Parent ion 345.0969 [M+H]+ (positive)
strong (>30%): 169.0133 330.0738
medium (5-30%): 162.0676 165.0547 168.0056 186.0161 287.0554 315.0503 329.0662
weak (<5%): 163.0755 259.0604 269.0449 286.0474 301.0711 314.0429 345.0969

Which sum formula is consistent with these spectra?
C18H16O7
Fragment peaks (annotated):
330.0738 C17H14O7+; 329.0662 C17H13O7+; 315.0503 C16H11O7+
Observed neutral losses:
CH3 (a methyl radical) to 330.0738
Identify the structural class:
Phenylpropanoids and polyketides > Flavonoids > O-methylated flavonoids
Structural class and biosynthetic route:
Shikimates and Phenylpropanoids / Flavonoids
Structural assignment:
COc1ccc(-c2cc(=O)c3c(O)c(OC)c(O)cc3o2)cc1OC
Name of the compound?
Eupatilin
Instrument:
Orbitrap ID-X
Collision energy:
NCE 45%
